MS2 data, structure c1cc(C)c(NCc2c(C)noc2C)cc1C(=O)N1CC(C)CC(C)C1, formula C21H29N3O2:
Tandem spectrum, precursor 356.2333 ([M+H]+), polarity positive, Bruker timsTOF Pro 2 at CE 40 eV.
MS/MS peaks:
strong (>30%): 110.060 [C6H8NO+] 243.113 [C14H15N2O2+]
medium (5-30%): 68.050 [C4H6N+] 105.057 [C7H7N+] 132.081 [C9H10N+] 133.052 [C8H7NO+] 134.060 [C8H8NO+] 215.118 [C13H15N2O+]
